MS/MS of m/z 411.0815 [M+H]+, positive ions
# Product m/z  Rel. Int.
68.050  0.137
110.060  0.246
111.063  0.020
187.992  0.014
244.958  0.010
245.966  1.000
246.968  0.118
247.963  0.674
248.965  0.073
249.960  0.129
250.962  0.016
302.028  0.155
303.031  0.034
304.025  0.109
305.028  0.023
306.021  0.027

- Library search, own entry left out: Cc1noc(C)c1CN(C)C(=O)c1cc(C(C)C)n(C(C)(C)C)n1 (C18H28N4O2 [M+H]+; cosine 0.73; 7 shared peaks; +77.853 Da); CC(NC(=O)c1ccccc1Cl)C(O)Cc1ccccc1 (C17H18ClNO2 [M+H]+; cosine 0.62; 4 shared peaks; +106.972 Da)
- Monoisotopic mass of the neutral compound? 410.0735
- Based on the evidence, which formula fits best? C18H20Cl2N4OS
- Interpreted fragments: 302.028 C12H14Cl2N3S+, 245.966 C8H6Cl2N3S+, 110.060 C6H8NO+, 68.050 C4H6N+
- Functional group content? thioether, benzene ring, aryl chloride
- Structure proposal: Cc1noc(C)c1CSc1nnc(-c2ccc(Cl)cc2Cl)n1CC(C)C
- Name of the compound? 3-(2,4-dichlorophenyl)-5-{[(3,5-dimethyl-1,2-oxazol-4-yl)methyl]sulfanyl}-4-(2-methylpropyl)-4H-1,2,4-triazole
- Which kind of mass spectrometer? Bruker timsTOF Pro 2
- CE: 40 eV
- Collision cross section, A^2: 191.4
